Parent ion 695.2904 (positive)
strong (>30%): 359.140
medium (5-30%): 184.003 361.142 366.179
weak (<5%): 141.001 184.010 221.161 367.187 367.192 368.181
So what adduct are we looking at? [2M+Na]+. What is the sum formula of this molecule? C17H24N2O3S. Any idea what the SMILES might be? O=C(NC1CCS(=O)(=O)C1)N1CCCC(c2ccccc2)CC1. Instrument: Bruker timsTOF Pro 2. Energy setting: 60 eV. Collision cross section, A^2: 257.1.
